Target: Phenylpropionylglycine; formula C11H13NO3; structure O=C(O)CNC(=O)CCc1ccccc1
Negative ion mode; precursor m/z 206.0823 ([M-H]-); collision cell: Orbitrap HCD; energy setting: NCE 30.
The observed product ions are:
major (> 30 %): 74.0241
moderate (5–30 %): 162.0916
minor (≤ 5 %): 131.0495 206.0813
